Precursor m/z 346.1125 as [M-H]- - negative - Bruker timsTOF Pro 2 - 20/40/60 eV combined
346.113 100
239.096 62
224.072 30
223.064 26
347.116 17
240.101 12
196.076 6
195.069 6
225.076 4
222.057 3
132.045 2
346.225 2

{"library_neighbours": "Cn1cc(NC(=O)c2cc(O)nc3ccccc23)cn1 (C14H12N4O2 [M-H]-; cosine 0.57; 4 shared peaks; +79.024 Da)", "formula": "C18H21NO4S", "precursor_ion": "C18H20NO4S-", "fragments": "239.096 C15H13NO2-, 224.072 C14H10NO2-, 223.064 C14H9NO2-, 196.076 C13H10NO-", "smiles": "COc1ccc(C(=O)Nc2cccc(CS(=O)(=O)C(C)C)c2)cc1"}
